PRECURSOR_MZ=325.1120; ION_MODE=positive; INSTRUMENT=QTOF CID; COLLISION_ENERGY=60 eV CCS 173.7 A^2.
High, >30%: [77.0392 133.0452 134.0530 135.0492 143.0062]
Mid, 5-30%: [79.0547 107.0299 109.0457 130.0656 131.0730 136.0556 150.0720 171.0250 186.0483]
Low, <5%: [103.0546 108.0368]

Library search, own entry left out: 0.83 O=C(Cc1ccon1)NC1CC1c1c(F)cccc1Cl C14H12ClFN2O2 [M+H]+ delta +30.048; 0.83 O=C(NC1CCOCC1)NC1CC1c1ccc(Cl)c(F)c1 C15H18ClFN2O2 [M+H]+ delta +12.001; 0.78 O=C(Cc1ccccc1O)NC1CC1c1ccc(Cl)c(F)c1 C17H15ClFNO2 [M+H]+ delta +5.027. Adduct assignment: [M+H]+. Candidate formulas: C11H21ClF4N2S (-0.9 ppm), C16H18ClFN2O2 (+2.0 ppm), C12H22FN2O3PS (-7.9 ppm); 62 CHNOPSFCl formulas within 10 ppm. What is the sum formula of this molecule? C16H18ClFN2O2. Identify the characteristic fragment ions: 109.0457 = fluorobenzyl. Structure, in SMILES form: c1(F)cccc(Cl)c1C1CC1NC(=O)NC1C=CC(CO)C1.
